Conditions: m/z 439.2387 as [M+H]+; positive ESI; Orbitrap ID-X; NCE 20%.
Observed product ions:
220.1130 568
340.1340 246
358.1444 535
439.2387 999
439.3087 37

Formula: C26H31FN2O3
Fragments: 358.1444 C23H20NO3+; 340.1340 C20H19FNO3+; 220.1130 C13H15FNO+
Smiles: CC1CCN(C(=O)c2ccc(OCC3CCCN(C(=O)c4ccccc4F)C3)cc2)CC1
Name: 1-(2-FLUOROBENZOYL)-3-{[4-(4-METHYLPIPERIDINE-1-CARBONYL)PHENOXY]METHYL}PIPERIDINE
